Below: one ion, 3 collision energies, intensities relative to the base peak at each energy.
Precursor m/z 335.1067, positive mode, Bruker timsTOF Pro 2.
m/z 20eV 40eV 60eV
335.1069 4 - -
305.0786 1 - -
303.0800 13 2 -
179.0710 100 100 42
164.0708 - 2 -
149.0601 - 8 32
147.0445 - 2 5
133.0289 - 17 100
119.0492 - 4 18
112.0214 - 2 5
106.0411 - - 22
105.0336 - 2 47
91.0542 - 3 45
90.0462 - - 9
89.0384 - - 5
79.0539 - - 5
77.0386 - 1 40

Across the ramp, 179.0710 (C10H11O3+) is the base peak at the low end and 133.0289 (C8H5O2+) at the high end.
adduct: [M+H]+
fragments: 303.0800 C15H15N2O3S+, 179.0710 C10H11O3+, 149.0601 C9H9O2+, 133.0289 C8H5O2+, 119.0492 C8H7O+, 106.0411 C7H6O+, 105.0336 C7H5O+, 91.0542 C7H7+
formula: C16H18N2O4S
name: methyl 2-methoxy-5-{[2-(2-methyl-1,3-thiazol-4-yl)acetamido]methyl}benzoate
smiles: C(=O)(Cc1csc(C)n1)NCc1ccc(OC)c(C(=O)OC)c1
